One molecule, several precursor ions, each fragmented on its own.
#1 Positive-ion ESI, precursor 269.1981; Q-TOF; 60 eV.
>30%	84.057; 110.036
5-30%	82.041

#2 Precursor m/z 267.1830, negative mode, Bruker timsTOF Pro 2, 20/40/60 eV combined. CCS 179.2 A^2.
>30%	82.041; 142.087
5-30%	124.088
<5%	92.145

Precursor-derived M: 268.1908 from 269.1981 as [M+H]+, 268.1903 from 267.1830 as [M-H]-.
formula	C13H24N4O2
fragments	from the [M-H]- precursor, 142.087 C7H12NO2-; 124.088 C6H10N3-; 82.041 C3H4N3-
smiles	C(=O)(Nc1ccnn1C(C)C)NC(CO)CC(C)C
name	3-(1-hydroxy-4-methylpentan-2-yl)-1-[1-(propan-2-yl)-1H-pyrazol-5-yl]urea
